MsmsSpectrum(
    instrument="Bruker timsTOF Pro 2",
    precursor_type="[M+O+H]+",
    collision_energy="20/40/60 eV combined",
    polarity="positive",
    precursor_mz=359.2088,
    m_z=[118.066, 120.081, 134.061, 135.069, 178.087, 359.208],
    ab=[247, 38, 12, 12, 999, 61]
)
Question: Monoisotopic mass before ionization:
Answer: 342.2056
Question: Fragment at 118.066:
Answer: C8H8N+
Question: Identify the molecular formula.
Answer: C19H26N4O2
Question: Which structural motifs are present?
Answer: amide; lactam; pyrazole
Question: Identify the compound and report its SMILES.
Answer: CC1=CCN(C(=O)C2CCC(=O)N(C3CC3)C2c2ccnn2C)CC1
